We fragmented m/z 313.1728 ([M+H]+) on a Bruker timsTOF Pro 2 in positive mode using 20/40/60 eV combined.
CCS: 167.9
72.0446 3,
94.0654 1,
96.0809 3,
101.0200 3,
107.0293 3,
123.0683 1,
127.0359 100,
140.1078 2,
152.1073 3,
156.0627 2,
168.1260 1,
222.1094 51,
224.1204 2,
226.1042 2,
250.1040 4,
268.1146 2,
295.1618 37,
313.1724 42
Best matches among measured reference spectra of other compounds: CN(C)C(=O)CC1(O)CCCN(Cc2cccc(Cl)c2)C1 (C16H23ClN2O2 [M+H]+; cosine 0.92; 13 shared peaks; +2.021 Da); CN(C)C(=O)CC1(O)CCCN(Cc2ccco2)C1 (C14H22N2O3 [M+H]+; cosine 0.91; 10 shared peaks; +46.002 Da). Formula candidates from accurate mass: C16H22F2N2O2 (+1.9 ppm), C10H24N4O7 (+3.3 ppm), C15H24N2O5 (-9.6 ppm); 27 CHNOPSFCl formulas within 10 ppm. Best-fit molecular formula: C16H22F2N2O2. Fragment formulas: 295.1618 C16H21F2N2O+, 250.1040 C14H14F2NO+, 222.1094 C13H14F2N+, 127.0359 C7H5F2+, 96.0809 C6H10N+. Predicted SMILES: CN(C)C(=O)CC1(O)CCCN(Cc2cc(F)ccc2F)C1.
